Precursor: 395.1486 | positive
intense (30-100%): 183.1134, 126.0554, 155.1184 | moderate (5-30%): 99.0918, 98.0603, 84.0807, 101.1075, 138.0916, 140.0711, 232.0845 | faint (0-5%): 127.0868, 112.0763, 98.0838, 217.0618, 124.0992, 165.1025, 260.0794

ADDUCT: [M+H]+
NEUTRAL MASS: 394.1408
CANDIDATE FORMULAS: C18H23ClN4O4 (+1.4 ppm), C12H27FN2O9S (-2.0 ppm), C24H26OS2 (-3.0 ppm), C16H20ClFN8O (-4.9 ppm); 153 CHNOPSFCl formulas within 10 ppm
FORMULA: C18H23ClN4O4
SMILES: COc1cc(-c2noc(CCC(=O)N3CCNC(C)C3)n2)cc(Cl)c1OC
NAME: 3-[3-(3-chloro-4,5-dimethoxyphenyl)-1,2,4-oxadiazol-5-yl]-1-(3-methylpiperazin-1-yl)propan-1-one
INSTRUMENT: Bruker timsTOF Pro 2
COLLISION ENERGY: 40 eV
CCS: 187.0
